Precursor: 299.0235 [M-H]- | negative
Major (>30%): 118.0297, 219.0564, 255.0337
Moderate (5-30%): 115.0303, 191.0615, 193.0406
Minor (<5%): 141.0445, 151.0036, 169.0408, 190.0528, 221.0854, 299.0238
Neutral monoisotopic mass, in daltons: 300.0302
Predicted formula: C15H9ClN2O3
Can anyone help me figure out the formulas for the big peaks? 255.0337 C14H8ClN2O-, 219.0564 C14H7N2O-, 191.0615 C13H7N2-, 115.0303 C7H3N2-
Substructure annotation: carboxylic acid; benzene ring; aryl chloride
Report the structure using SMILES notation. O=C(O)c1ccccc1-c1nc(-c2ccccc2Cl)no1
Which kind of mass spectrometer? Bruker timsTOF Pro 2
Collision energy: stepped 20/40/60 eV
Collision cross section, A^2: 171.2
